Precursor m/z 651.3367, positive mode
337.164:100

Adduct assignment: [2M+Na]+
Determine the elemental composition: C17H22N4O2
Fragmentation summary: 337.164 C17H22N4NaO2+
MS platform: Bruker timsTOF Pro 2
Collision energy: stepped 20/40/60 eV
Collision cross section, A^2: 252.7
